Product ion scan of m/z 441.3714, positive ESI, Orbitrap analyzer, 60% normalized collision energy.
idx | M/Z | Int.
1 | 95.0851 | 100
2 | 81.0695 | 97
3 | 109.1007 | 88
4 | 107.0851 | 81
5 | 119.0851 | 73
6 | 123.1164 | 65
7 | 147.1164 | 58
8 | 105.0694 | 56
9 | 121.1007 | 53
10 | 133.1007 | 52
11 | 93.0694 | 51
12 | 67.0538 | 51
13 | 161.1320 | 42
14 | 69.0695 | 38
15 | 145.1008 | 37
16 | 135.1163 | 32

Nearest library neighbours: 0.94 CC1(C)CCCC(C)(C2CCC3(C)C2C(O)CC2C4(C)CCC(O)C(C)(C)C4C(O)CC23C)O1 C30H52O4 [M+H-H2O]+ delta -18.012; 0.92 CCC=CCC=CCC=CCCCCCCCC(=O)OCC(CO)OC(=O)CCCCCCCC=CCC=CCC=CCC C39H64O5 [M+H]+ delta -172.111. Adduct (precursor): [M+H-2H2O]+. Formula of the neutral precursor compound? C30H52O4. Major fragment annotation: 119.0851 C9H11+, 109.1007 C8H13+, 107.0851 C8H11+, 95.0851 C7H11+, 81.0695 C6H9+. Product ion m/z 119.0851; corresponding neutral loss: C21H38O2. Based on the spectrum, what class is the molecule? Lipids and lipid-like molecules > Prenol lipids > Triterpenoids. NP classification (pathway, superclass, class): Terpenoids / Triterpenoids / Dammarane and Protostane triterpenoids. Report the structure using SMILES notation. CC(C)=CCCC(C)(O)C1CCC2(C)C1C(O)CC1C3(C)CCC(O)C(C)(C)C3C(O)CC12C. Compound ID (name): Protopanaxatriol. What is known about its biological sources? Panax ginseng.
